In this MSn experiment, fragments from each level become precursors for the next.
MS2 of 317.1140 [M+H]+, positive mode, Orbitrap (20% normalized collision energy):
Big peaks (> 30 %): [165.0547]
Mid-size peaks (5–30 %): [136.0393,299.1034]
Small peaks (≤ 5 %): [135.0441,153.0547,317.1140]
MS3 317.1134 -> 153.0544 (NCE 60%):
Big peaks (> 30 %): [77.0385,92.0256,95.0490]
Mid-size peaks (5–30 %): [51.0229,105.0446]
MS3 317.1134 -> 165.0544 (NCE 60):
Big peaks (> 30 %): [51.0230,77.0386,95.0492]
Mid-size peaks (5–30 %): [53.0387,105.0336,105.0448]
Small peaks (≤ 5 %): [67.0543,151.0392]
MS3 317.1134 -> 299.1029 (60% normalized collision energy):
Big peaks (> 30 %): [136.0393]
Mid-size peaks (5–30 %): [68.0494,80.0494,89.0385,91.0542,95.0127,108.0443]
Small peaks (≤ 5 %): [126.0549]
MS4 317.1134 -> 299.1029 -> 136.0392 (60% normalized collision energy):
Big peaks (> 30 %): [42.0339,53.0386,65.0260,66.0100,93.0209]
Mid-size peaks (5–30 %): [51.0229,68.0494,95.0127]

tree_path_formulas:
C16H17N2O5+ -(C8H8N2O2)-> C8H9O3+
C16H17N2O5+ -(C7H8N2O2)-> C9H9O3+
C16H17N2O5+ -(H2O)-> C16H15N2O4+ -(C9H9NO2)-> C7H6NO2+
FORMULA	C16H16N2O5
SMILES	COc1ccc(C(=O)NCc2ccc(OC)c(C(=O)O)c2)cn1
